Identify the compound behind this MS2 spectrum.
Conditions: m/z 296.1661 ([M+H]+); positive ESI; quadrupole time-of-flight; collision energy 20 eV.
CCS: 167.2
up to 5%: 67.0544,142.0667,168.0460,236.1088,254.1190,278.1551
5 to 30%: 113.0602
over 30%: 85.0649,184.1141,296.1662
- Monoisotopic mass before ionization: 295.1584
- PRECURSOR_FORMULA: C16H23FNO3+
- Assign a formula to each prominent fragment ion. 184.1141 C10H15FNO+; 113.0602 C6H9O2+; 85.0649 C5H9O+
- Which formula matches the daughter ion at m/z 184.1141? C10H15FNO+
- Identify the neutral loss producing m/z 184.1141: C6H8O2
- Formula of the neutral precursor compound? C16H22FNO3
- What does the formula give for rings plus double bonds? 6
- Functional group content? amide, methoxy, benzene ring, aryl fluoride
- Candidate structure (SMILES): COc1ccc(N(C(=O)C2CCOCC2)C(C)C)cc1F
